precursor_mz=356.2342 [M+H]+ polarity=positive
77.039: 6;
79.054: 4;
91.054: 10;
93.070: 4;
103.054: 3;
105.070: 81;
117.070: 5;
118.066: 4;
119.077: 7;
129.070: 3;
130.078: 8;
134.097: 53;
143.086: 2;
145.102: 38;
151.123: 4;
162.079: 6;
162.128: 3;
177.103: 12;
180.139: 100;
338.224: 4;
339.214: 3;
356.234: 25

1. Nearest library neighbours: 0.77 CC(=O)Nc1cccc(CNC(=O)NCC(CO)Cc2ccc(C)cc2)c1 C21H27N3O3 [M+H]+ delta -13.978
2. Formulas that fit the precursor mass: C21H29N3O2 (+2.7 ppm), C15H31F2N3O4 (-3.8 ppm), C10H29N9O5 (-6.3 ppm), C26H29N (-8.7 ppm), C14H34N3O5P (+9.3 ppm); 30 CHNOPSFCl formulas within 10 ppm
3. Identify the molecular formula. C21H29N3O2
4. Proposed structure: Cc1ccc(CC(CO)CNC(=O)NCc2cccc(N(C)C)c2)cc1
5. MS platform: Bruker timsTOF Pro 2
6. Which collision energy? stepped 20/40/60 eV
7. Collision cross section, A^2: 186.1
